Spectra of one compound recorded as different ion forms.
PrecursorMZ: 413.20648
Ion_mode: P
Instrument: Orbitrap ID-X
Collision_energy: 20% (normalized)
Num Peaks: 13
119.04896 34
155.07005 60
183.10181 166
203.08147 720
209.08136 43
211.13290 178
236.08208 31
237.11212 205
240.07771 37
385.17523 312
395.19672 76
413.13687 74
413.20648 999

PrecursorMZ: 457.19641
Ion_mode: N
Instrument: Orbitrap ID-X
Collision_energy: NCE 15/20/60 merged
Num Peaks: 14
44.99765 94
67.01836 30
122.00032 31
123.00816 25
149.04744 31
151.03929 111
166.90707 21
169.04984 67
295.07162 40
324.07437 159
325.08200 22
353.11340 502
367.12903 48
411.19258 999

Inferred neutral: 412.1992 from 413.20648 as [M+H]+, 412.1982 from 457.19641 as [M+HCOO]-
Question: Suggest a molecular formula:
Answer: C23H28N2O5
Question: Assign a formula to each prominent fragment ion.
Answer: from the [M+H]+ precursor, 385.17523 C21H25N2O5+, 237.11212 C13H17O4+, 211.13290 C12H19O3+, 203.08147 C11H11N2O2+, 183.10181 C10H15O3+
Question: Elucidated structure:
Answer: C1(=O)CCCN1c1cccc(NC(=O)c2cc(OCC)c(OCC)c(OCC)c2)c1
